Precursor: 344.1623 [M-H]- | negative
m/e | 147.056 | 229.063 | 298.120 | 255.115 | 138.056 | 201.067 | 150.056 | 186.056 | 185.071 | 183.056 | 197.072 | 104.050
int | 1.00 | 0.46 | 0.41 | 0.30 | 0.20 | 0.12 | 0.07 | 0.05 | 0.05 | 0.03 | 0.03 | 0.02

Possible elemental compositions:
C14H30F2NO2PS (-2.1 ppm), C18H23N3O4 (+2.1 ppm), C16H28FN3S2 (-3.7 ppm), C9H22F3N9S (+7.2 ppm), C16H22F3N3O2 (+9.2 ppm); 48 CHNOPSFCl formulas within 10 ppm
Anyone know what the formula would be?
C18H23N3O4
Exercise: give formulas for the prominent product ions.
298.120 C16H16N3O3-; 255.115 C15H15N2O2-; 229.063 C12H9N2O3-; 147.056 C8H7N2O-; 138.056 C7H8NO2-
Structure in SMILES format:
CCOC(=O)Nc1cccc(NC(=O)C2CC(=O)N(C3CC3)C2)c1C
Instrument:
Bruker timsTOF Pro 2
Which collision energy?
40 eV
CCS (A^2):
194.6
